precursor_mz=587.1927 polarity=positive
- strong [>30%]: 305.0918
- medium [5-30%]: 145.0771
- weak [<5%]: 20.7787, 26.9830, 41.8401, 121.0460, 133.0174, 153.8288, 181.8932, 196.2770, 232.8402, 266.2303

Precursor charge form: [2M+Na]+. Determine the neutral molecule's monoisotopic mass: 282.1004. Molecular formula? C16H14N2O3. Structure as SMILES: Cc1cccn2cc(COC(=O)c3cccc(O)c3)nc12. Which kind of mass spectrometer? Bruker timsTOF Pro 2. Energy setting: 20/40/60 eV combined. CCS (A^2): 233.5.
